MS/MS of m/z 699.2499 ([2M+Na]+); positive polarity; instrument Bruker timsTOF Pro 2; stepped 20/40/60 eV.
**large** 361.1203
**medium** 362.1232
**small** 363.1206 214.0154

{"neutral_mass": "338.1300", "formula": "C16H22N2O4S", "smiles": "CC1CN(S(=O)(=O)N2CCCC(C(=O)O)C2)Cc2ccccc21", "name": "1-[(4-methyl-1,2,3,4-tetrahydroisoquinolin-2-yl)sulfonyl]piperidine-3-carboxylic acid"}
